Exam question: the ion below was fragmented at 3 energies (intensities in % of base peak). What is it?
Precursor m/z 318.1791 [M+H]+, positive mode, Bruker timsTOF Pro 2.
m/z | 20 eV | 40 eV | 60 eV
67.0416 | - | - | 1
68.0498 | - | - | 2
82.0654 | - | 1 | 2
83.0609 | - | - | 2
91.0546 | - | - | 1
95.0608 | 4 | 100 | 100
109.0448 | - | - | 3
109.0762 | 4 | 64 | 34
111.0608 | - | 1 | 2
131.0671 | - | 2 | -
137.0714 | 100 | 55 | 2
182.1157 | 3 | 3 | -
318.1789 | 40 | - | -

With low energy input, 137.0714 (C7H9N2O+) is the prominent product ion; with high energy input, 95.0608 (C5H7N2+) is.
fragments	137.0714 C7H9N2O+, 109.0762 C6H9N2+, 95.0608 C5H7N2+
formula	C15H22F3N3O
smiles	CN(C(=O)CCc1ccn(C)n1)C1CCC(C(F)(F)F)CC1
name	N-methyl-3-(1-methyl-1H-pyrazol-3-yl)-N-[(1s,4s)-4-(trifluoromethyl)cyclohexyl]propanamide
